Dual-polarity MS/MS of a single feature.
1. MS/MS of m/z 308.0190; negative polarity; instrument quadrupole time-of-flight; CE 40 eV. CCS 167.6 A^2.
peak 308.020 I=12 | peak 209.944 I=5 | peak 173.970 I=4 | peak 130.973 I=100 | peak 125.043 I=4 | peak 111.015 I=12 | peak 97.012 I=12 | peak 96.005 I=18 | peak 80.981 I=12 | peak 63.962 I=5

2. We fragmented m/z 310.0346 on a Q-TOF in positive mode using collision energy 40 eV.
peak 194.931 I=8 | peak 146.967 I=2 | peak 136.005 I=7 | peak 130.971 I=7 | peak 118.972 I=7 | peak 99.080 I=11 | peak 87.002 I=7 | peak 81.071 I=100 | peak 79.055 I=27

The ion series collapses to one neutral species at 309.0263 from 308.0190 as [M-H]-; 309.0273 from 310.0346 as [M+H]+.
FORMULA	C11H16ClNO3S2
FRAGMENTS	from the [M+H]+ precursor, 130.971 C5H4ClS+; 118.972 C4H4ClS+; 99.080 C6H11O+; 81.071 C6H9+; 79.055 C6H7+
SMILES	Cc1cc(S(=O)(=O)NC2CCCOCC2)sc1Cl
